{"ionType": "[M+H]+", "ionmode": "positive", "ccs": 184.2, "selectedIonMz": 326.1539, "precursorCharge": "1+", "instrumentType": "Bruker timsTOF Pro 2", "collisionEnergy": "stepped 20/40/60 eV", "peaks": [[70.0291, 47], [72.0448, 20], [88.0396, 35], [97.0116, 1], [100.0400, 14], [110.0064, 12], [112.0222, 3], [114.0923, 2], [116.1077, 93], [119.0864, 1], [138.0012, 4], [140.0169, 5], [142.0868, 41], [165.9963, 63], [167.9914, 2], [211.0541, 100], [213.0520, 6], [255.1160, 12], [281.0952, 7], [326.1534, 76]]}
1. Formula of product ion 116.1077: C6H14NO+
2. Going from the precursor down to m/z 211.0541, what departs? C6H13NO
3. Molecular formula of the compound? C15H23N3O3S
4. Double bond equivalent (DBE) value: 6
5. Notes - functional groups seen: amide, urea, morpholine, thiophene
6. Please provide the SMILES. CCNC(=O)c1cc(NC(=O)N2CCOCC2CC)c(C)s1
